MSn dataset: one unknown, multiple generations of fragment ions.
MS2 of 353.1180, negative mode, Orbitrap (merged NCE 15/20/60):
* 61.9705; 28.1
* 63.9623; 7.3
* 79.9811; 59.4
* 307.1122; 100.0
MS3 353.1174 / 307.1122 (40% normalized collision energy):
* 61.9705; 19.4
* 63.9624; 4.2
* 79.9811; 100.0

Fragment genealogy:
C16H21N2O5S-, minus CH2O2 gives C15H19N2O3S-
{"adduct": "[M+HCOO]-", "formula": "C15H20N2O3S", "smiles": "Cc1cccc(C2(C(=O)N3CCC(S(N)(=O)=O)C3)CC2)c1"}
